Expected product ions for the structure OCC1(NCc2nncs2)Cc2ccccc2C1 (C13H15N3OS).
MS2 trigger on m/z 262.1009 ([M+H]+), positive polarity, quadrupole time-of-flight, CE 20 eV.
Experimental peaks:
87.001 76
116.028 137
117.070 239
129.070 436
147.081 293
176.108 999
262.102 40
Ion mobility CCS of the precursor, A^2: 157.8
